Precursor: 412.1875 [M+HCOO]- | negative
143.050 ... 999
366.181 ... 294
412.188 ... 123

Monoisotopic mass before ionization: 367.1896
What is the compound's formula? C21H25N3O3
Assign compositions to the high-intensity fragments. 366.181 C21H24N3O3-; 143.050 C10H7O-
Connectivity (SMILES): CC(C)(C)n1cc(C(=O)NCC(O)COc2cccc3ccccc23)cn1
Instrument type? Bruker timsTOF Pro 2
Which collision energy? 20 eV
CCS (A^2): 206.6
